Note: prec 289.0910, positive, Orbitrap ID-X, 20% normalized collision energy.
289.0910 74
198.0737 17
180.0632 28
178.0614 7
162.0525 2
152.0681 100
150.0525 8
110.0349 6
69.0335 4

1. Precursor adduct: [M+H]+
2. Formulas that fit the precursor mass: C11H11F3N4O2 (+1.1 ppm), C16H14ClFN2 (+2.7 ppm), C14H13FN4S (-2.7 ppm), C9H16F3N2O3P (-4.7 ppm), C8H18ClFN4O2S (+4.9 ppm); 22 CHNOPSFCl formulas within 5 ppm
3. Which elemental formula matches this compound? C11H11F3N4O2
4. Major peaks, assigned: 178.0614 C8H8N3O2+; 152.0681 C6H9F3N+; 150.0525 C6H7F3N+; 110.0349 C4H4N3O+
5. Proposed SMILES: FC(F)(F)CN1CCC(c2nc(-c3cocn3)no2)C1
